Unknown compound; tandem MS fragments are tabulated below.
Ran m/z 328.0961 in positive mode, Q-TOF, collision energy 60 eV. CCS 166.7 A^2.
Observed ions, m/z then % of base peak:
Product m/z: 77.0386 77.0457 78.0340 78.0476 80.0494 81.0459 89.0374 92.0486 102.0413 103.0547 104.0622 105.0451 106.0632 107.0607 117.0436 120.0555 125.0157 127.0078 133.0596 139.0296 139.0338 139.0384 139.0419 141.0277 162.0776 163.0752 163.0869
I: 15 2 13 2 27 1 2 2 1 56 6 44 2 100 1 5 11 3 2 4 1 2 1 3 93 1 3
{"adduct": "[M+H]+", "formula": "C16H14ClN5O", "smiles": "O=C(CCc1ccccc1Cl)Nc1nnc(-c2ccccn2)[nH]1", "name": "3-(2-chlorophenyl)-N-[5-(pyridin-2-yl)-4H-1,2,4-triazol-3-yl]propanamide"}
